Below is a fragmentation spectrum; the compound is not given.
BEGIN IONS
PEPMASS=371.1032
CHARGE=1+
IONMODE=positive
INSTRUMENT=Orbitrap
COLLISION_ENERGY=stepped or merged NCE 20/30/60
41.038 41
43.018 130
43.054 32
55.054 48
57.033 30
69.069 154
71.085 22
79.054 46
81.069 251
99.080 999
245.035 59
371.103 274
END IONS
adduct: [M+H]+
formula: C17H17F3N2O2S
smiles: c1(NC(=O)C2(C)CCOCC2)nc(-c2cccc(C(F)(F)F)c2)cs1
